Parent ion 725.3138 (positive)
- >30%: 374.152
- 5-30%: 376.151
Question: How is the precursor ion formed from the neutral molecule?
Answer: [2M+Na]+
Question: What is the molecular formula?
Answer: C17H25N3O3S
Question: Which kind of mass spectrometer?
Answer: Bruker timsTOF Pro 2
Question: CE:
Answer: stepped 20/40/60 eV
Question: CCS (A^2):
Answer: 261.7
